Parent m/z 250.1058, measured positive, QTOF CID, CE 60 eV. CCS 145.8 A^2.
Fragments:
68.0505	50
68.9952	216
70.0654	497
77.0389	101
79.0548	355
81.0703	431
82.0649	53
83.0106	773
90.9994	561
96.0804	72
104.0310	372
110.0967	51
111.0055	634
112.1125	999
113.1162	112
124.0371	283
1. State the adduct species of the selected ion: [M+H-CH3OH]+
2. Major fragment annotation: 112.1125 C7H14N+, 111.0055 C3H2F3O+, 83.0106 C2H2F3+
3. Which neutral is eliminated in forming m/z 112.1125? C4HF3O2
4. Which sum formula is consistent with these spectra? C12H18F3NO3
5. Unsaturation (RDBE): 3
6. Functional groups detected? ester, amide, methoxy, trifluoromethyl
7. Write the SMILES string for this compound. COC(=O)C1(N(C)C(=O)CC(F)(F)F)CCCCC1
